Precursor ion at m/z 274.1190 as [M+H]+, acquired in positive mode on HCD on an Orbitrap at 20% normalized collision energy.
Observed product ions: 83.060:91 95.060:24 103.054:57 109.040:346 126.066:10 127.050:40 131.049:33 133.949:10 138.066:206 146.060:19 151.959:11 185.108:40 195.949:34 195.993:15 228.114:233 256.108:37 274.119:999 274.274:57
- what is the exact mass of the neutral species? 273.1113
- Annotated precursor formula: C14H16N3O3+
- Key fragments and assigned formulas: 256.108 C14H14N3O2+, 228.114 C13H14N3O+, 138.066 C6H8N3O+, 131.049 C9H7O+, 109.040 C5H5N2O+, 103.054 C8H7+, 83.060 C4H7N2+
- formula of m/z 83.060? C4H7N2+
- Which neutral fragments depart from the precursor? H2O (water) to 256.108; CH2O2 (formic acid (or H2O + CO)) to 228.114
- Formula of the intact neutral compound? C14H15N3O3
- RDBE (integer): 9
- Substructure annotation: carboxylic acid, amide, benzene ring, pyrazole
- Structure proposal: Cn1nccc1C(=O)NCC(C(=O)O)c1ccccc1
